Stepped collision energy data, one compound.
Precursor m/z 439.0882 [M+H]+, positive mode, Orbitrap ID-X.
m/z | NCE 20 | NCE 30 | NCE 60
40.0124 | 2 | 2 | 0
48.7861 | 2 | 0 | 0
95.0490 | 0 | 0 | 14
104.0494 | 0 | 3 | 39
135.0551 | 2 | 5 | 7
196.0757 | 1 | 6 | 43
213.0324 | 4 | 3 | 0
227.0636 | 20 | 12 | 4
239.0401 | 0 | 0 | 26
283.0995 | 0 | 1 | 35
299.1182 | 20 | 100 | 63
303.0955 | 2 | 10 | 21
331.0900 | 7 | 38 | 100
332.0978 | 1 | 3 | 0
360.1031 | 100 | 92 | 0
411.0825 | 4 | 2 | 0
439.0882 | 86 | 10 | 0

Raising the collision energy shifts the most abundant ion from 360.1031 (C20H16N4OS+) to 331.0900 (C20H15N2OS+).
{"fragments": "360.1031 C20H16N4OS+; 331.0900 C20H15N2OS+; 227.0636 C13H11N2S+; 104.0494 C7H6N+", "formula": "C21H18N4O3S2", "smiles": "CS(=O)(=O)N1N=C(c2ccco2)CC1c1cn(-c2ccccc2)nc1-c1cccs1"}
